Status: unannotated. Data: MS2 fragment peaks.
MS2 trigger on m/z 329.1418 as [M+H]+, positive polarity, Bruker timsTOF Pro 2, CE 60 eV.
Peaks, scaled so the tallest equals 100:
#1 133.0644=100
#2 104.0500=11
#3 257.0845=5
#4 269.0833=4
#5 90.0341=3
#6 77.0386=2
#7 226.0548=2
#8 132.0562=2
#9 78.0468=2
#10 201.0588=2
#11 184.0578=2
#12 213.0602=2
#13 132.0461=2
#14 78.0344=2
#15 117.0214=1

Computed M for [M+H]+: 329.1418 - 1.0073 = 328.1345
At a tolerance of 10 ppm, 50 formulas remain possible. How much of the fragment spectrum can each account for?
C10H17FN10S +0.9 ppm, 100%
C18H21N2O2P +1.4 ppm, 99%
C17H17FN4O2 +3.0 ppm, 100%
C10H14F2N10O +7.7 ppm, 100%
Coverage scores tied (C17H17FN4O2, C10H17FN10S); formula set to C17H17FN4O2 (+3.0 ppm, RDBE 11).
Annotated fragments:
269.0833 C14H10FN4O+, loss of C3H8O
257.0845 C13H10FN4O+, loss of C4H8O
133.0644 C9H9O+, loss of C8H9FN4O
90.0341 C6H4N+, loss of C11H14FN3O2
Taken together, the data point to C(=O)(Nc1ccc(F)cc1OCCC)c1ccc2c(c1)nnn2C (C17H17FN4O2).
